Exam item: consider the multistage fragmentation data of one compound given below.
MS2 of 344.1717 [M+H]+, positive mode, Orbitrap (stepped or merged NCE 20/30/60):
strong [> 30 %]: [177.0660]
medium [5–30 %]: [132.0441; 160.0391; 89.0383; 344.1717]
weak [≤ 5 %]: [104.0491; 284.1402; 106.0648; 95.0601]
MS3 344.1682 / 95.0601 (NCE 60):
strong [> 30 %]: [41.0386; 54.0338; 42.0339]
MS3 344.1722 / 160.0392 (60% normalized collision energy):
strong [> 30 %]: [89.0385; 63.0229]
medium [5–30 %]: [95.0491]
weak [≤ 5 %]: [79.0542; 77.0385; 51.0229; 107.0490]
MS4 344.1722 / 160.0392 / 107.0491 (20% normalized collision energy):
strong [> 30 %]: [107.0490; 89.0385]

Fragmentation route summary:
C17H22N5O3+, minus C12H15N3O3 gives C5H7N2+
C17H22N5O3+, minus C8H16N4O gives C9H6NO2+
1. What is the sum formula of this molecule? C17H21N5O3
2. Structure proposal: Cc1noc(C2CCN(C(=O)c3ccc(CNC(N)=O)cc3)CC2)n1
